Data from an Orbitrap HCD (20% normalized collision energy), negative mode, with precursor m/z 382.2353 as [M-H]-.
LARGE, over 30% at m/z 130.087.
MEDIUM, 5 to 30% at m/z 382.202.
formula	C19H33N3O5
precursor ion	C19H32N3O5-
